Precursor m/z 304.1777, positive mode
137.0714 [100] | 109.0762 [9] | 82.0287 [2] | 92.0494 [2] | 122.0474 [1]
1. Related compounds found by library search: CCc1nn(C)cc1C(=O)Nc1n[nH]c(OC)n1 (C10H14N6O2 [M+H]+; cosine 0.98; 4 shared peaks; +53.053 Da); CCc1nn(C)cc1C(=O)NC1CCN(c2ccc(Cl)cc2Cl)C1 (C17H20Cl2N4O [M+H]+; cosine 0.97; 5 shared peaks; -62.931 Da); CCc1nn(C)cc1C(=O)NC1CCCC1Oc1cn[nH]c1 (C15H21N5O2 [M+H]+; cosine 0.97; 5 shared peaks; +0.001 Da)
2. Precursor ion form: [M+H]+
3. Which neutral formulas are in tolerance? C10H24F3N5S (-0.1 ppm), C15H21N5O2 (+3.0 ppm), C9H23F2N5O4 (-4.6 ppm); 15 CHNOPSFCl formulas within 10 ppm
4. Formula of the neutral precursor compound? C15H21N5O2
5. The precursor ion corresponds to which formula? C15H22N5O2+
6. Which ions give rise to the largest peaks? 137.0714 C7H9N2O+, 109.0762 C6H9N2+
7. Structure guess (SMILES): n1c(CC)c(C(=O)NC2CCOC2c2cnn(C)c2)cn1C
8. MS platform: Bruker timsTOF Pro 2
9. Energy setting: 40 eV
10. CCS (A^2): 175.9
